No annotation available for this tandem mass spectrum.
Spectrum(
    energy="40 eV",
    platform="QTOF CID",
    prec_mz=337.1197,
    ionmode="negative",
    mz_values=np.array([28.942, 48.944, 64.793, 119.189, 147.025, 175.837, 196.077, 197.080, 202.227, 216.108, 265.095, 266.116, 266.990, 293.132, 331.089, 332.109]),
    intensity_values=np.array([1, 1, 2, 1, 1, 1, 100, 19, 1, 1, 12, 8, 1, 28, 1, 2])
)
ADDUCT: [M-H]-
PRECURSOR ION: C19H17N2O4-
FRAGMENTS: 266.116 C17H16NO2-; 265.095 C16H13N2O2-
FORMULA: C19H18N2O4
GROUPS: carboxylic acid, amide, benzene ring, pyridine
SMILES: O=C(NC1CC(C(=O)O)C1)c1cncc(-c2ccc3c(c2)CCO3)c1
NAME: (1s,3s)-3-[5-(2,3-dihydro-1-benzofuran-5-yl)pyridine-3-amido]cyclobutane-1-carboxylic acid
